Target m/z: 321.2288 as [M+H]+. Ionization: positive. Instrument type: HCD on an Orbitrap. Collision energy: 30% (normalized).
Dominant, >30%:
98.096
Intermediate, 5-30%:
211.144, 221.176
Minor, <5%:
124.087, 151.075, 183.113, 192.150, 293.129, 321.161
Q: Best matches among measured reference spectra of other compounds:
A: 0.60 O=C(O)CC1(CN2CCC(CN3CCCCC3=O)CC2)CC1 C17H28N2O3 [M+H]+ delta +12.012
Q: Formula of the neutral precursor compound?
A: C17H28N4O2
Q: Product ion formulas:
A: 221.176 C12H21N4+, 211.144 C11H19N2O2+, 98.096 C6H12N+
Q: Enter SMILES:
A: C1CC(CN(C)c2ncc(C)cn2)CCN1C(=O)OC(C)(C)C
